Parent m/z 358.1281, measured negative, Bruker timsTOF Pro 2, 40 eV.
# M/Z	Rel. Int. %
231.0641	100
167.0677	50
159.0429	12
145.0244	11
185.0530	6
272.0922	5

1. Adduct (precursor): [M-H]-
2. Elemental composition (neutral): C17H20F3NO4
3. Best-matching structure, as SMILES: CC(Cc1cccc(C(F)(F)F)c1)C(=O)N1CCOC(CC(=O)O)C1
